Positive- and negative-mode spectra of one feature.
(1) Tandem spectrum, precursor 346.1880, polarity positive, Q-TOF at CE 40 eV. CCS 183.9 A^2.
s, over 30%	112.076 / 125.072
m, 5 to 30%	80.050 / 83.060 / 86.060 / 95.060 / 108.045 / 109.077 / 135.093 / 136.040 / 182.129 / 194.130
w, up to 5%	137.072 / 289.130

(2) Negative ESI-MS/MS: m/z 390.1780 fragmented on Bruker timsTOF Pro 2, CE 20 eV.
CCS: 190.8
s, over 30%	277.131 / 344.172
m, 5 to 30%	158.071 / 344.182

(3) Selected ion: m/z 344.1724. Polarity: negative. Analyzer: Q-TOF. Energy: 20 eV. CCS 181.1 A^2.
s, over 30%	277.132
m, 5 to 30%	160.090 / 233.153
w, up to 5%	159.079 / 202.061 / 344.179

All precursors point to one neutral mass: 345.1807 from 346.1880 as [M+H]+; 345.1798 from 390.1780 as [M+HCOO]-; 345.1797 from 344.1724 as [M-H]-.
Q: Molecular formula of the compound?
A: C17H23N5O3
Q: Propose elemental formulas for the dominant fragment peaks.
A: from the [M+HCOO]- precursor, 344.172 C17H22N5O3-, 277.131 C13H17N4O3-, 158.071 C9H8N3-
Q: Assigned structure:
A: CN1CCOC(CNC(=O)c2conc2C2CC2)C1c1ccnn1C
